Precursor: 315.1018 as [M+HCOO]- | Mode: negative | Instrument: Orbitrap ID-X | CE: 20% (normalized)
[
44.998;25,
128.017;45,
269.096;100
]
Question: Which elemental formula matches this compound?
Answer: C12H18N2O3S
Question: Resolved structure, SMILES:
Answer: CC(O)c1ncc(C(=O)NC2(C)CCOCC2)s1
